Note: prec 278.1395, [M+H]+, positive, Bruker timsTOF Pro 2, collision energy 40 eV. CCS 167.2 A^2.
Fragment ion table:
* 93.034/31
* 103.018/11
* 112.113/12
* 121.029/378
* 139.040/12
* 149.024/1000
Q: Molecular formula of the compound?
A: C15H19NO4
Q: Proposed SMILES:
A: CC1CN(C(=O)c2ccc(C(=O)O)cc2)CC(C)(C)O1
Q: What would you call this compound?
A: 4-(2,2,6-trimethylmorpholine-4-carbonyl)benzoic acid
